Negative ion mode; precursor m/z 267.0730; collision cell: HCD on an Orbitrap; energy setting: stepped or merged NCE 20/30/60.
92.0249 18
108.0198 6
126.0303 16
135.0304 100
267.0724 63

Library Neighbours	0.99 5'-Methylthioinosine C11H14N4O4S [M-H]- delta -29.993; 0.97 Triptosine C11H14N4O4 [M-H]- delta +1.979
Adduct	[M-H]-
Formula	C10H12N4O5
Np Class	Carbohydrates / Nucleosides
Smiles	O=c1nc[nH]c2c1ncn2C1OC(CO)C(O)C1O
Name	inosine
Reported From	Homo sapiens, Fritillaria thunbergii, Escherichia coli and others
